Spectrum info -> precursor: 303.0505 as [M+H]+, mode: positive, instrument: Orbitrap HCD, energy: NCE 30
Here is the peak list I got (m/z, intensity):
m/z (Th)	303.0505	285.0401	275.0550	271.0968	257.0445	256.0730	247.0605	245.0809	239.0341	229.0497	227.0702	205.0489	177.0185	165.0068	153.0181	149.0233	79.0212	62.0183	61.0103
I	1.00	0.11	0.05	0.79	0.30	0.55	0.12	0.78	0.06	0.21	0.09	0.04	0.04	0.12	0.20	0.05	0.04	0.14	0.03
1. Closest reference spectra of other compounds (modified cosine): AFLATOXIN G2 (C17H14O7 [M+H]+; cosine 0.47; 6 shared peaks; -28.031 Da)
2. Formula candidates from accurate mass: C12H10F3N2O2P (+0.1 ppm), C7H16FN4O2PS2 (-1.4 ppm), C15H10O7 (+1.9 ppm), C10H11ClN4O5 (+4.7 ppm); 34 CHNOPSFCl formulas within 5 ppm
3. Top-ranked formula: C15H10O7
4. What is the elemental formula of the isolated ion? C15H11O7+
5. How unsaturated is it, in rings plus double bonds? 11
6. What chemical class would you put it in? Phenylpropanoids and polyketides > Aurone flavonoids
7. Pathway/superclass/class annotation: Shikimates and Phenylpropanoids; Flavonoids
8. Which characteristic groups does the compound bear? ketone; phenol; benzene ring
9. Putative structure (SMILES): O=C1C(=Cc2cc(O)c(O)c(O)c2)Oc2cc(O)cc(O)c21
10. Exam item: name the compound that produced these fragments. Bracteatin
